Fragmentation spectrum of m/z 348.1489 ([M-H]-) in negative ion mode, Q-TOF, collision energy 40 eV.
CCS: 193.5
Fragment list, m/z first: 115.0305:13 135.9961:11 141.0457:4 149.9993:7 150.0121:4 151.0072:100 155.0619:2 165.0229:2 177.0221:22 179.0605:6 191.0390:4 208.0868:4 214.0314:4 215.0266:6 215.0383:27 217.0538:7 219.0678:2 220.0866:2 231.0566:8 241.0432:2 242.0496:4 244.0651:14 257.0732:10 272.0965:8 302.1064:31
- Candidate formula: C18H24ClN3O2
- Give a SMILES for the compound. CCOC1CC(CNc2ccc(C#N)c(Cl)c2)(N2CCOCC2)C1
